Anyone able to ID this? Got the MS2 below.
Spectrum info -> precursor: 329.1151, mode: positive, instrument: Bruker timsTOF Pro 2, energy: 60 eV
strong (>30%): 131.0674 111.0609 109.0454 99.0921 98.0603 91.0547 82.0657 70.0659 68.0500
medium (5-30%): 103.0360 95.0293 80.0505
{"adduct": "[M+H]+", "formula": "C12H19F3N2O3S", "groups": "amide, sulfonamide, trifluoromethyl", "smiles": "CN1CCC(C(=O)NC2(C(F)(F)F)CCCCC2)S1(=O)=O"}
